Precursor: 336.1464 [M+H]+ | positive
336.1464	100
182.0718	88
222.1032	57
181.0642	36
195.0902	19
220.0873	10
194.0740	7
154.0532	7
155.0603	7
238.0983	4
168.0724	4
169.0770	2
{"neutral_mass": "335.1382", "formula": "C18H17N5O2", "groups": "alcohol, nitrile, benzene ring, pyridine, pyrrolidine, pyrazole", "smiles": "C1C(Oc2cnn(C)c2)C(O)CN1c1c(C#N)cnc2ccccc12", "name": "4-[(3R,4R)-3-hydroxy-4-[(1-methyl-1H-pyrazol-4-yl)oxy]pyrrolidin-1-yl]quinoline-3-carbonitrile", "instrument": "Bruker timsTOF Pro 2", "collision_energy": "stepped 20/40/60 eV", "ccs": "182.6"}
